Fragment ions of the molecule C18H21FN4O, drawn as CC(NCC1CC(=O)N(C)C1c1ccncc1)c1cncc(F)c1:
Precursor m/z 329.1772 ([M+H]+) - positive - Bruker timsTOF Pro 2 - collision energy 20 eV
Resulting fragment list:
+++ [above 30% of base peak] | 124.0564 [C7H7FN+] 189.1028 [C11H13N2O+] 206.1294 [C11H16N3O+] 329.1780 [C18H22FN4O+]
++ [5-30%] | 122.0846 126.0719 [C7H9FN+] 153.0830 [C8H10FN2+] 177.1030 [C10H13N2O+]
+ [below 5%] | 146.0602 [C9H8NO+] 175.0875 [C10H11N2O+] 204.1141 [C11H14N3O+]
CCS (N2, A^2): 179.2
